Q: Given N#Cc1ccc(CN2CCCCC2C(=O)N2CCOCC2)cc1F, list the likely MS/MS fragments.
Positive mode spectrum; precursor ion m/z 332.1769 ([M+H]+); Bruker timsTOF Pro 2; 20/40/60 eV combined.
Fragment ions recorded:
mass|Relative
107.0298|6
134.0407|55
217.1149|100
332.1777|10
CCS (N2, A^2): 183.5
